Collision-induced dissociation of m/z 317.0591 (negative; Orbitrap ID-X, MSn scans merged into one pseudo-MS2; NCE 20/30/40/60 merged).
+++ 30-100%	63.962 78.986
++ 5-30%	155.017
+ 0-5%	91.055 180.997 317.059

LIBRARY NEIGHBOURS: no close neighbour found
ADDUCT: [M-H]-
FORMULA: C15H14N2O4S
SMILES: Cc1oc(NC(=O)CS(=O)(=O)c2ccccc2)c(C#N)c1C
